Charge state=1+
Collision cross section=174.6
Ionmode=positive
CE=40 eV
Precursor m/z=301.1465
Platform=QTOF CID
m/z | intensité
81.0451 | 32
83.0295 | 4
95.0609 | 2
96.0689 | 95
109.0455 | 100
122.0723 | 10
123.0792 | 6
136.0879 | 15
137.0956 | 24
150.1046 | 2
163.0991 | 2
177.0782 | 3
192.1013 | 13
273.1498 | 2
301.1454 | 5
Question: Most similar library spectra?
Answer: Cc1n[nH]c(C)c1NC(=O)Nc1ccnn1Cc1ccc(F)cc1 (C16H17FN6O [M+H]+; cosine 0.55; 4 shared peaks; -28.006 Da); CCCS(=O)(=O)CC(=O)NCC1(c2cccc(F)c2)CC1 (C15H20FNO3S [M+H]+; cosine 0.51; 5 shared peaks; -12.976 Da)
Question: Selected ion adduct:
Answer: [M+H]+
Question: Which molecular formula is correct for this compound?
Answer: C16H17FN4O
Question: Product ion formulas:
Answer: 192.1013 C9H12N4O+; 177.0782 C8H9N4O+; 109.0455 C7H6F+; 96.0689 C5H8N2+; 81.0451 C4H5N2+
Question: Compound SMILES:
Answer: C#CCN(Cc1ccc(F)cc1)C(=O)Nc1cc(C)nn1C
